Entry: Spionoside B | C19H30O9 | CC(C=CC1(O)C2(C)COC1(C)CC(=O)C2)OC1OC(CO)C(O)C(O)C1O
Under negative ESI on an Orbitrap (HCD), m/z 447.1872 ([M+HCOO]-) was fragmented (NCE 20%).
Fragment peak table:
DOMINANT [over 30%]: m/z 401.1798 [C19H29O9-] 239.1282 [C13H19O4-] 161.0456 [C6H9O5-] 44.9980 [CHO2-]
INTERMEDIATE [5 to 30%]: m/z 447.1850 371.1691 221.1179 [C13H17O3-] 209.1178 [C12H17O3-] 191.1076 [C12H15O2-] 168.0792 [C9H12O3-] 139.0765 [C8H11O2-] 101.0244 [C4H5O3-] 89.0243 [C3H5O3-] 71.0138 [C3H3O2-]
MINOR [up to 5%]: m/z 179.0556 [C6H11O6-] 113.0245 [C5H5O3-]
